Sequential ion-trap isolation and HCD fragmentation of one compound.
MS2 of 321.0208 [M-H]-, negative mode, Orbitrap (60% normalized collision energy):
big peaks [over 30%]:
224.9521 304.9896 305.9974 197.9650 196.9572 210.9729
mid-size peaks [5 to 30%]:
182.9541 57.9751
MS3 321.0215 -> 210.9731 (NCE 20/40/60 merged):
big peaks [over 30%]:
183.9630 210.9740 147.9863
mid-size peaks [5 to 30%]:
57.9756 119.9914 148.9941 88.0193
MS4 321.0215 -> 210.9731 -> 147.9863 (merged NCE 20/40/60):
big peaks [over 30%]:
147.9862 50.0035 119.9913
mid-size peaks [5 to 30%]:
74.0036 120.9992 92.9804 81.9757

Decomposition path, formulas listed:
C13H10ClN4O2S- -(C5H6N2O)-> C8H4ClN2OS- -(CH2ClN)-> C7H2NOS-
What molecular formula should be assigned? C13H11ClN4O2S. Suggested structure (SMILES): COc1ccc(Cl)c2sc(NC(=O)c3ccnn3C)nc12.
